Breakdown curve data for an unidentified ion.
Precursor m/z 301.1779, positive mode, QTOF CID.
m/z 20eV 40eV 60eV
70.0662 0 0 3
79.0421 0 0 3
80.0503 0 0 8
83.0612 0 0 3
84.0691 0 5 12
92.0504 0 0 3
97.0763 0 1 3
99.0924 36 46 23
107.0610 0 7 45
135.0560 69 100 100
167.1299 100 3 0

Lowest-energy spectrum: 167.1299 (C8H15N4+) on top. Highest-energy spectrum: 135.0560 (C7H7N2O+) on top.
{"adduct": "[M+H]+", "fragments": "167.1299 C8H15N4+, 135.0560 C7H7N2O+, 107.0610 C6H7N2+, 99.0924 C5H11N2+, 84.0691 C4H8N2+", "formula": "C15H20N6O", "smiles": "Cc1ccncc1NC(=O)N1CCN(C)C(c2ncc[nH]2)C1"}
